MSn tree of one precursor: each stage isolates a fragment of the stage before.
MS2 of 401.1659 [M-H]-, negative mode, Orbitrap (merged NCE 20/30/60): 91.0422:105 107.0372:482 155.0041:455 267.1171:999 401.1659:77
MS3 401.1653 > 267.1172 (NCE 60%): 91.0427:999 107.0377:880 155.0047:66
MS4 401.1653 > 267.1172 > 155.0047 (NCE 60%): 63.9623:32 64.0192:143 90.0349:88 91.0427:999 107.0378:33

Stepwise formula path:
C20H25N4O3S- -(C7H6N2O)-> C13H19N2O2S- -(C7H14N)-> C6H5NO2S-
Top-ranked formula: C20H26N4O3S
What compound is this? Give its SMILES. CC1CC(C)CN(S(=O)(=O)c2ccc(NC(=O)NCc3cccnc3)cc2)C1
